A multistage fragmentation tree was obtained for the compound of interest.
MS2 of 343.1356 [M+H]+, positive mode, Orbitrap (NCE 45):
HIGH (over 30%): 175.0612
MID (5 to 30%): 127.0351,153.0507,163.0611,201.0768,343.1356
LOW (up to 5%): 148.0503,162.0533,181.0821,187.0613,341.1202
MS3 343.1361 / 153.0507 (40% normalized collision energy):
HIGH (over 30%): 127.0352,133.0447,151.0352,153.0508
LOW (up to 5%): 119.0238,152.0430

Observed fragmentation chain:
C18H17F2N4O+, minus C9H10N4O gives C9H7F2+
Q: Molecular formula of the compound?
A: C18H16F2N4O
Q: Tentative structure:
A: O=c1[nH]cnc2c(N3CCC(c4ccc(F)c(F)c4)CC3)nccc12
